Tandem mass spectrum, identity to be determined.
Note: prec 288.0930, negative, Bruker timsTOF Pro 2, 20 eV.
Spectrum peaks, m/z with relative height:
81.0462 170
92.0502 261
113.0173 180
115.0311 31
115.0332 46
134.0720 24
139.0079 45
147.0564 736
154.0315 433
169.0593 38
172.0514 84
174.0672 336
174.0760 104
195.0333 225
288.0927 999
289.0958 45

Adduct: [M-H]-
Fragments: 195.0333 C7H7N4OS-, 139.0079 C4H3N4S-, 92.0502 C6H6N-
Formula: C13H15N5OS
Smiles: c1ccccc1NC(=O)CSc1nnc(N)n1CC=C
